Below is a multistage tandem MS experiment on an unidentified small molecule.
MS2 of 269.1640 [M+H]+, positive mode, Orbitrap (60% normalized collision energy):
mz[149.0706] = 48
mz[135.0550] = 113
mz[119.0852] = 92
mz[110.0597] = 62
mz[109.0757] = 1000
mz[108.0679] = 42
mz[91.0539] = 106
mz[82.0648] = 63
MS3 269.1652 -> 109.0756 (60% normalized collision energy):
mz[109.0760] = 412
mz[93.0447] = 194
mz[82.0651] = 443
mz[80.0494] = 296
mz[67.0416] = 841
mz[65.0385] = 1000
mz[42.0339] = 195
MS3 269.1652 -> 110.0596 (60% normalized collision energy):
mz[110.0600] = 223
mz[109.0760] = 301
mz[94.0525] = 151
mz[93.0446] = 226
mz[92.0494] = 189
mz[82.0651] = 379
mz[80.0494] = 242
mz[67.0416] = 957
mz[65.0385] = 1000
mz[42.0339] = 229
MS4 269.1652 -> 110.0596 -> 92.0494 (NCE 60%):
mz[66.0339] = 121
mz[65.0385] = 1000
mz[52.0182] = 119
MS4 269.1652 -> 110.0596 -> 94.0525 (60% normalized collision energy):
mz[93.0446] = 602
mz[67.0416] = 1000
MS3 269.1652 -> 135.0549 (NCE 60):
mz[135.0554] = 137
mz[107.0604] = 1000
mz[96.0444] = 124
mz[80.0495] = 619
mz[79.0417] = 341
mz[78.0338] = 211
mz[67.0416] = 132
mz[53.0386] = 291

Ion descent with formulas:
C17H21N2O+ -(C11H12O)-> C6H9N2+
C17H21N2O+ -(C10H14)-> C7H7N2O+
{"formula": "C17H20N2O", "smiles": "n1ccc(C)c(NC(=O)CC(C)(C)c2ccccc2)c1", "name": "3-methyl-N-(4-methylpyridin-3-yl)-3-phenylbutanamide"}
